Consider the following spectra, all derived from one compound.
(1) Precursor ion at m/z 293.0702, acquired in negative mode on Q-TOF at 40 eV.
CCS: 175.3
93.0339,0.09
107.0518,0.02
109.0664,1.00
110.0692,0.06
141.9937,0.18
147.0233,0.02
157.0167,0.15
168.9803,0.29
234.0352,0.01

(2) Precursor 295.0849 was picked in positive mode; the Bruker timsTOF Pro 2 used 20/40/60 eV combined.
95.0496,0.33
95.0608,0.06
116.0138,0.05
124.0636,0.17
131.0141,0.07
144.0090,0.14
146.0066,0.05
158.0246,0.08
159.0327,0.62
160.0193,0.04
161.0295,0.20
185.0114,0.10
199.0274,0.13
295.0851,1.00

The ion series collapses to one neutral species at 294.0775 from 293.0702 as [M-H]-, 294.0776 from 295.0849 as [M+H]+.
Q: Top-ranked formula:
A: C14H15ClN2O3
Q: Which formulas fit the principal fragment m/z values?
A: from the [M-H]- precursor, 168.9803 C6H2ClN2O2-; 157.0167 C6H6ClN2O-; 141.9937 C5H3ClN2O-; 109.0664 C7H9O-; 93.0339 C6H5O-
Q: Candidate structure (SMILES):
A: Cc1ccc(CCC(=O)Nc2cc(Cl)c(=O)n(C)c2)o1
